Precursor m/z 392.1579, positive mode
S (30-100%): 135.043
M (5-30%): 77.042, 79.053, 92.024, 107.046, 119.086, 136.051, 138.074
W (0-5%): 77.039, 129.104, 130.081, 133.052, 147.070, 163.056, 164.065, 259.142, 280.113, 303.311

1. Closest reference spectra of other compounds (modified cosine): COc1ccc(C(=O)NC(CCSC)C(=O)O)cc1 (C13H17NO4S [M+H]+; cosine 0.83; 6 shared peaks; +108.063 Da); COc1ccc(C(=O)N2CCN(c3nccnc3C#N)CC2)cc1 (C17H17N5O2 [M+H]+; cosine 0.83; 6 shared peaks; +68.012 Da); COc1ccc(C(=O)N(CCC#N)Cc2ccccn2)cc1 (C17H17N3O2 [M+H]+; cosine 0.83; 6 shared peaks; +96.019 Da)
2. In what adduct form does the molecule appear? [M+Na]+
3. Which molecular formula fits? C20H23N3O4
4. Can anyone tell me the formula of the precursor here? C20H23N3NaO4+
5. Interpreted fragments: 259.142 C13H20N2NaO2+; 136.051 C6H6N3O+; 135.043 C8H7O2+; 79.053 C6H7+; 77.039 C6H5+
6. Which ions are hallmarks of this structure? 77.039 = phenyl
7. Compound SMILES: CCN(CC(=O)Nc1ccccc1)CC(=O)Nc1ccc2c(c1)OCCO2
8. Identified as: 2-({[(2,3-dihydro-1,4-benzodioxin-6-yl)carbamoyl]methyl}(ethyl)amino)-N-phenylacetamide
9. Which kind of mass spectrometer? Bruker timsTOF Pro 2
10. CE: 60 eV
11. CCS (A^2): 204.3
